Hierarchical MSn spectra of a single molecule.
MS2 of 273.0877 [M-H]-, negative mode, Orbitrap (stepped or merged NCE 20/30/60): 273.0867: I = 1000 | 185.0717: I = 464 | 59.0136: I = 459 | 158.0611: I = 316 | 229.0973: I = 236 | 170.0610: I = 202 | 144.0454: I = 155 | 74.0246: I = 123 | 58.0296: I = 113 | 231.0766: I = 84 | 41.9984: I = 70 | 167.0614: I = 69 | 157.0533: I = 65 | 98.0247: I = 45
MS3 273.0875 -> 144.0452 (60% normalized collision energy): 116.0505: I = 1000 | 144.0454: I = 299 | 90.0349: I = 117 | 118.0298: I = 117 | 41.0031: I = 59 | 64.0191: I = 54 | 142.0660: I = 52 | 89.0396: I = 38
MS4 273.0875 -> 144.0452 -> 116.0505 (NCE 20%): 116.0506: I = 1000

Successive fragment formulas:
C14H13N2O4- -(C5H7NO3)-> C9H6NO- -(CO)-> C8H6N-
formula: C14H14N2O4
smiles: CC(=O)NC(Cc1c[nH]c2ccccc(=O)c12)C(=O)O
